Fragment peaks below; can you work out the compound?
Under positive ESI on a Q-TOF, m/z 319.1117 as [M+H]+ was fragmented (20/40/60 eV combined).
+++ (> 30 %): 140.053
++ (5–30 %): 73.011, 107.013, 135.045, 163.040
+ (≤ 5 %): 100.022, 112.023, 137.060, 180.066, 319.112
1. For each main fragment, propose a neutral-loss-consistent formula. 163.040 C9H7O3+, 140.053 C7H10NS+, 135.045 C8H7O2+, 107.013 C6H3O2+, 100.022 C4H6NS+
2. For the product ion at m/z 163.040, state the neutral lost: C7H12N2S
3. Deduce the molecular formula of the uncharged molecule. C16H18N2O3S
4. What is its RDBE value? 9
5. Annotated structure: Cc1cnc(C(C)(C)NC(=O)c2ccc3c(c2)OCCO3)s1
